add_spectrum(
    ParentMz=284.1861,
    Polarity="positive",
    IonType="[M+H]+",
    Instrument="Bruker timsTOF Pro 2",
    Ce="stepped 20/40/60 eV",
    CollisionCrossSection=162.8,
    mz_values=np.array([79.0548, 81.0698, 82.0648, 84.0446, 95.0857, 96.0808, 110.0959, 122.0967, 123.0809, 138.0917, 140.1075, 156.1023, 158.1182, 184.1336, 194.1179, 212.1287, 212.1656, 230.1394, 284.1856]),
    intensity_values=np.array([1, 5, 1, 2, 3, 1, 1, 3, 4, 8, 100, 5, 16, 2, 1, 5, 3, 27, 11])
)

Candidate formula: C15H25NO4
Propose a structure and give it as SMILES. CC(OCC1CC1)C(=O)N1CCCCC1CCC(=O)O
